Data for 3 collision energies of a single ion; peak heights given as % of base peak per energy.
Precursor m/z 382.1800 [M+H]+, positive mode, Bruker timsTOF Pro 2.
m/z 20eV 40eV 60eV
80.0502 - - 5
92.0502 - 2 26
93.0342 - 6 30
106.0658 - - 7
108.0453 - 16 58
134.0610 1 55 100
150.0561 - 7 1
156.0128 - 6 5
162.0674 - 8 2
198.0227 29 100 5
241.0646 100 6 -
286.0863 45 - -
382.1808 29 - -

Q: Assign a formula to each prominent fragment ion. 286.0863 C11H16N3O4S+, 198.0227 C8H8NO3S+, 134.0610 C8H8NO+, 108.0453 C6H6NO+, 93.0342 C6H5O+, 92.0502 C6H6N+
State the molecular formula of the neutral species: C18H27N3O4S
Propose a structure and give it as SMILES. CC(=O)Nc1ccc(S(=O)(=O)N(C)CC(=O)NC2CCCCCC2)cc1
